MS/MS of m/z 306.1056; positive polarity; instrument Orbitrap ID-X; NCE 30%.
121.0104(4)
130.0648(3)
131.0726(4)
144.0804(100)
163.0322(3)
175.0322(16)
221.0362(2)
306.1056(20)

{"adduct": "[M+H]+", "candidate_formulas": "C18H15N3S (-1.1 ppm), C9H15N5O7 (+3.9 ppm), C7H17F2N5O4S (+4.6 ppm), C15H16FN3OS (-4.9 ppm); 22 CHNOPSFCl formulas within 5 ppm", "formula": "C18H15N3S", "precursor_ion": "C18H16N3S+", "smiles": "n1(Cc2nnc(-c3ccccc3)s2)c(C)cc2ccccc21"}
